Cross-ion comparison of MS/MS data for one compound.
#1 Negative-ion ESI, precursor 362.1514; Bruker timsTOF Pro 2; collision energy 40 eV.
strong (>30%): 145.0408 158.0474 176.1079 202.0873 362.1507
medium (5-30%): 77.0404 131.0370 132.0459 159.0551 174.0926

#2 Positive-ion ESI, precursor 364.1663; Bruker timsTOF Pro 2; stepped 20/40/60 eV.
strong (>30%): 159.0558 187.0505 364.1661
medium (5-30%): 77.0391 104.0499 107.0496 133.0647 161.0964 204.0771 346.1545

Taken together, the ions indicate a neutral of 363.1587 from 362.1514 as [M-H]-; 363.1590 from 364.1663 as [M+H]+.
{"formula": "C21H21N3O3", "fragments": "from the [M-H]- precursor, 202.0873 C12H12NO2-, 176.1079 C11H14NO-, 158.0474 C9H6N2O-, 145.0408 C8H5N2O-, 131.0370 C8H5NO-", "smiles": "c12ccccc1c(=O)c(C(=O)N1CCCCC1c1cccc(O)c1)nn2C", "name": "3-[2-(3-hydroxyphenyl)piperidine-1-carbonyl]-1-methyl-1,4-dihydrocinnolin-4-one"}
